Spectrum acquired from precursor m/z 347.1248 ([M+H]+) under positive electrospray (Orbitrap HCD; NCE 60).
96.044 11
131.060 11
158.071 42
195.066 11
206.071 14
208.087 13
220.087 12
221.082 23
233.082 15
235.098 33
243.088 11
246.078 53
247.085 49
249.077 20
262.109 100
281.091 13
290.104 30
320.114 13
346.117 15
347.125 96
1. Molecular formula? C18H14N6O2
2. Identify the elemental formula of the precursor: C18H15N6O2+
3. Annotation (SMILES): Cn1c(=O)c2nc(-c3ccccn3)c(-c3ccccn3)nc2n(C)c1=O
